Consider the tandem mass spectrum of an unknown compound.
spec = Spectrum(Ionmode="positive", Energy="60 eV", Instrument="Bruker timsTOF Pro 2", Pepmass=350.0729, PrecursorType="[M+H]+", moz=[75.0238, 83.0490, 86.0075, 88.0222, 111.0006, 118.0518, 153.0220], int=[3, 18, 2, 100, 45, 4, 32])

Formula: C16H16ClN3O2S
Smiles: O=C(C1CCC1)N1CSCC1c1nc(-c2cccc(Cl)c2)no1
